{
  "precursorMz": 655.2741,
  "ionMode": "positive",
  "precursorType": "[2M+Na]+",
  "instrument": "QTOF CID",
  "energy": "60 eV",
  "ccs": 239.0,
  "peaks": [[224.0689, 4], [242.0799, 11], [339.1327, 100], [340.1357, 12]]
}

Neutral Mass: 316.1423
Formula: C17H20N2O4
Smiles: Cc1ccc(N2CCC(C(=O)N3CCC(C(=O)O)C3)C2=O)cc1
